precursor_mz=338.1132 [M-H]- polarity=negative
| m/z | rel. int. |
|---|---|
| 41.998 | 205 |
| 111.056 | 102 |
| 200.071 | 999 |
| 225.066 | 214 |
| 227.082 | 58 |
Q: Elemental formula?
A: C18H17N3O4
Q: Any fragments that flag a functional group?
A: 41.998 = cyanate
Q: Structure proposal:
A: Cc1noc(NC(=O)c2c(O)c3cccc4c3n(c2=O)CCC4)c1C
Q: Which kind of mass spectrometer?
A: Orbitrap ID-X
Q: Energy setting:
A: 60% (normalized)
